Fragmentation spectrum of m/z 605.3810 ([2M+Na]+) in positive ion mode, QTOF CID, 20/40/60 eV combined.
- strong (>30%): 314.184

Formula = C16H25N3O2
Fragments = 314.184 C16H25N3NaO2+
